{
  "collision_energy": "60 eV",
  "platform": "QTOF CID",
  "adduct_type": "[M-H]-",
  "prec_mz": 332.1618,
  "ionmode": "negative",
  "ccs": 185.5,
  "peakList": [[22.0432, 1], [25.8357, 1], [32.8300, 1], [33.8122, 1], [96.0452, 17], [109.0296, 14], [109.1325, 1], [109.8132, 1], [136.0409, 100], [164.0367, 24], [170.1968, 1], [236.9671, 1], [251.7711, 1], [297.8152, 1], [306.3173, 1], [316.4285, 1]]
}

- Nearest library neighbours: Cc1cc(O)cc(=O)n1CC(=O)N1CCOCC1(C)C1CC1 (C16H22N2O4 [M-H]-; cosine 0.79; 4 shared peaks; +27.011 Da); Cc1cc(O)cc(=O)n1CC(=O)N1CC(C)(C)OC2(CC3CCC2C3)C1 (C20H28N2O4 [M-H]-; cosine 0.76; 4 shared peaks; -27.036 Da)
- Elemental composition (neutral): C17H23N3O4
- Fragment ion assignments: 164.0367 C8H6NO3-; 136.0409 C7H6NO2-; 109.0296 C6H5O2-; 96.0452 C5H6NO-
- Assigned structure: Cc1cc(O)cc(=O)n1CC(=O)N1CCC2(CCN(C)C2=O)CC1
